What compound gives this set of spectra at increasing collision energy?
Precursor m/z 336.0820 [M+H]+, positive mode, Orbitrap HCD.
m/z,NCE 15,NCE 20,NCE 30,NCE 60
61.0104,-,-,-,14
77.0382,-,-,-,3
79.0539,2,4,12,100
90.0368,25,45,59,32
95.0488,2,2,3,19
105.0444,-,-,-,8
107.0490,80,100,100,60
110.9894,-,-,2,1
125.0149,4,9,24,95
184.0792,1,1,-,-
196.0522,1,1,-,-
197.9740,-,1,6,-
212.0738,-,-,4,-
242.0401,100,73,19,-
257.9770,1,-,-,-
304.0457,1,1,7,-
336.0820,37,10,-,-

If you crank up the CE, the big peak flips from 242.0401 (C11H13ClNOS+) to 79.0539 (C6H7+).
{"formula": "C17H18ClNO2S", "smiles": "O=C(Cc1ccccc1Cl)N1CCSC(c2ccco2)CC1"}
